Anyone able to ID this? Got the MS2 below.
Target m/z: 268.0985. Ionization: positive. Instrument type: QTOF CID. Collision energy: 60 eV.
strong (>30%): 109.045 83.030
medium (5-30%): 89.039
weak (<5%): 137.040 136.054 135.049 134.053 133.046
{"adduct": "[M+H]+", "neutral_mass": "267.0907", "precursor_ion": "C13H15FNO4+", "fragments": "137.040 C8H6FO+; 109.045 C7H6F+; 89.039 C7H5+", "diagnostic_ions": "109.045 = fluorobenzyl", "formula": "C13H14FNO4", "rdbe": "7", "groups": "carboxylic acid, amide, benzene ring, aryl fluoride", "smiles": "Cc1c(F)cccc1C(=O)NC1(C(=O)O)CCOC1"}
